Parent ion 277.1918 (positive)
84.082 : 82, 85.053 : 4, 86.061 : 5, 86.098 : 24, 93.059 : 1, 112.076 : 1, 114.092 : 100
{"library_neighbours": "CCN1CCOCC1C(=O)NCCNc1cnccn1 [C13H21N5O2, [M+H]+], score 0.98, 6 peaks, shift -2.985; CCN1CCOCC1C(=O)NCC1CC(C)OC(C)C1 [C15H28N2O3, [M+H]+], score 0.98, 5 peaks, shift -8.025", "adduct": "[M+H]+", "formula": "C16H24N2O2", "smiles": "C(=O)(Nc1ccc(C)c(CC)c1)C1COCCN1CC", "name": "4-ethyl-N-(3-ethyl-4-methylphenyl)morpholine-3-carboxamide", "instrument": "Bruker timsTOF Pro 2", "collision_energy": "60 eV", "ccs": "167.7"}
